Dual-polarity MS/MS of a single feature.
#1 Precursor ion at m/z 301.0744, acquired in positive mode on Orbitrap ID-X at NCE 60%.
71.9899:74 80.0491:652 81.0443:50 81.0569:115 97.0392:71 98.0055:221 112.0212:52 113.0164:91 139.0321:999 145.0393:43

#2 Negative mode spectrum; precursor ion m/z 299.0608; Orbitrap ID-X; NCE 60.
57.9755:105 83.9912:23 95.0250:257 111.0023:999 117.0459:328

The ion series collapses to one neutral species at 300.0671 from 301.0744 as [M+H]+, 300.0681 from 299.0608 as [M-H]-.
Question: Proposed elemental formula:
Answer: C14H12N4O2S
Question: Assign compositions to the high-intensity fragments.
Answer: from the [M-H]- precursor, 117.0459 C7H5N2-, 111.0023 C4H3N2S-
Question: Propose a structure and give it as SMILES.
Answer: c1ccc(C#N)cc1NC(=O)OCCSc1ncccn1
